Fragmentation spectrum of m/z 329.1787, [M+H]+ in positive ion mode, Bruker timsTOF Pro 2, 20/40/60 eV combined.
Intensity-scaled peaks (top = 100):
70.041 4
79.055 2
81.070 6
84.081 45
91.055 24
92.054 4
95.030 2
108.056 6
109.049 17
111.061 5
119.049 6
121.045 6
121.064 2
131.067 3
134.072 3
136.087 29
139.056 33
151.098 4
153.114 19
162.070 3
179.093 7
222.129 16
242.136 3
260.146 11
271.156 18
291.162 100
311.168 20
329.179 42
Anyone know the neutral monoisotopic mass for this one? 328.1711
Precursor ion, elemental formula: C15H23F2N4O2+
Which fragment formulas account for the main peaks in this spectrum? 311.168 C15H21F2N4O+, 291.162 C15H20FN4O+, 139.056 C8H8FO+, 136.087 C7H10N3+, 84.081 C5H10N+
Any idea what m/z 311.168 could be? C15H21F2N4O+
Characteristic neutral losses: H2O (water) to 311.168
Marker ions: 84.081 = tetrahydropyridinium (piperidine type)
Elemental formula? C15H22F2N4O2
Unsaturation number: 6
Contained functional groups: amide; alcohol; piperidine
Deduced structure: O=C(N1CCCCC1c1nc[nH]n1)C(F)(F)C1(O)CCCCC1
